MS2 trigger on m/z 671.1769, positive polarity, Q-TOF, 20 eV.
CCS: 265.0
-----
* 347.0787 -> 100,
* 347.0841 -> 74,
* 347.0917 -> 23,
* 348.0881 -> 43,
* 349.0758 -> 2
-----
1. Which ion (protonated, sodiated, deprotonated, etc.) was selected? [2M+Na]+
2. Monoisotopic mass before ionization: 324.0932
3. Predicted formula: C18H16N2O2S
4. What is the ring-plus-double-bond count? 12
